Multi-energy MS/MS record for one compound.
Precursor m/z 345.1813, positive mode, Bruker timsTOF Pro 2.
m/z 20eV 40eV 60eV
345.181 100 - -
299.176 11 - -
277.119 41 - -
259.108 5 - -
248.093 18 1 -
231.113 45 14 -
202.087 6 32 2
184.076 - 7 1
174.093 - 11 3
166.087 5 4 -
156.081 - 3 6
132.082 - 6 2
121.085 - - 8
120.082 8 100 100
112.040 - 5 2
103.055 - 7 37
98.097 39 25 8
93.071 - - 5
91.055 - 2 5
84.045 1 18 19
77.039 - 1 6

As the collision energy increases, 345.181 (C19H25N2O4+) gives way to 120.082 (C8H10N+) as the dominant ion.
- What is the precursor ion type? [M+H]+
- What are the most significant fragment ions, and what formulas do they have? 299.176 C18H23N2O2+, 277.119 C14H17N2O4+, 248.093 C13H14NO4+, 231.113 C13H15N2O2+, 202.087 C12H12NO2+, 174.093 C11H12NO+, 120.082 C8H10N+, 103.055 C8H7+
- What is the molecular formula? C19H24N2O4
- Propose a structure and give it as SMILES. O=C(NC(Cc1ccccc1)C(=O)O)C1CC(=O)N(C2CCCC2)C1
